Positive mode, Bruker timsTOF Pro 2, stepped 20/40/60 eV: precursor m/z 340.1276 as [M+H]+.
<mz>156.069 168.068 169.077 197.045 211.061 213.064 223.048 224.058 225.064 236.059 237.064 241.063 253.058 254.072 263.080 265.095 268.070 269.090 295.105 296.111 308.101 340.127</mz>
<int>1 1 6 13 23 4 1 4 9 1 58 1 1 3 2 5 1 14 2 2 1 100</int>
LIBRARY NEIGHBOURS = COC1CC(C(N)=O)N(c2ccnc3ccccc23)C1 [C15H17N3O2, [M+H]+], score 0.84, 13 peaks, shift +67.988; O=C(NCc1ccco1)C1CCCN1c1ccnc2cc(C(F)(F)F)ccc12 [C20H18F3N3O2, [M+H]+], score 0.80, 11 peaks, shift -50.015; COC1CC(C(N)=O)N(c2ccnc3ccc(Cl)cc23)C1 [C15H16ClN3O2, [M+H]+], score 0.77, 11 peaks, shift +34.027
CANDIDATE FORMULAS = C16H16F3N3O2 (+2.5 ppm), C11H23ClN5O3P (-7.0 ppm), C14H24F2NO2PS (-8.9 ppm); 64 CHNOPSFCl formulas within 10 ppm
FORMULA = C16H16F3N3O2
PRECURSOR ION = C16H17F3N3O2+
RDBE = 9
SMILES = COC1CC(C(N)=O)N(c2ccnc3cc(C(F)(F)F)ccc23)C1
